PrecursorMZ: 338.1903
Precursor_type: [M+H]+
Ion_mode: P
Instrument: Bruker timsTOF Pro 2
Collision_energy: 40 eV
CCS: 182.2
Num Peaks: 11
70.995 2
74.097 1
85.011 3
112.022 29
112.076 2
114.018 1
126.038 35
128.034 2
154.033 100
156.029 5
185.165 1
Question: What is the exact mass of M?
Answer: 337.1824
Question: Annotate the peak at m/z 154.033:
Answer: C7H8NOS+
Question: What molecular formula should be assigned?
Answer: C17H27N3O2S
Question: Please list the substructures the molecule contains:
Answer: amide, piperidine, thiazole
Question: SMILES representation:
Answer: Cc1nc(CCC(=O)N2CCC(C(=O)N(C)C(C)C)CC2)cs1
